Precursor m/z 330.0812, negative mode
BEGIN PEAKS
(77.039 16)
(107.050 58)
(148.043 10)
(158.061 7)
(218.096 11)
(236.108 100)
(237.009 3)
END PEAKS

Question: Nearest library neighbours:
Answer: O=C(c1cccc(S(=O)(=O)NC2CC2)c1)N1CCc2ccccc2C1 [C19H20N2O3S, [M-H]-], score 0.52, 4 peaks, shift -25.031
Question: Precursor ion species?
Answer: [M-H]-
Question: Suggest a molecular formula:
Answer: C17H17NO4S
Question: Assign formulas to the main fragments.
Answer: 236.108 C16H14NO-, 218.096 C16H12N-, 158.061 C10H8NO-, 107.050 C7H7O-, 77.039 C6H5-
Question: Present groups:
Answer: amide, sulfone, alcohol, benzene ring
Question: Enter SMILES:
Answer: CN(C(=O)c1cccc(CO)c1)C1CS(=O)(=O)c2ccccc21
Question: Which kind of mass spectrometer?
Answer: Bruker timsTOF Pro 2
Question: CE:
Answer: 20 eV
Question: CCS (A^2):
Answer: 168.4
